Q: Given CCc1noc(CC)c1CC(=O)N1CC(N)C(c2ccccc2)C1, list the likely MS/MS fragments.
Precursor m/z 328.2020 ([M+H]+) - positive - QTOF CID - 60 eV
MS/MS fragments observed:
- abundant [> 30 %]: 91.0544 [C7H7+], 128.0624 [C10H8+], 129.0701 [C10H9+]
- less abundant [5–30 %]: 110.0603 [C6H8NO+], 117.0700 [C9H9+], 127.0546 [C10H7+], 128.0494 [C9H6N+], 146.0974 [C10H12N+]
Ion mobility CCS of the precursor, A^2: 182.6
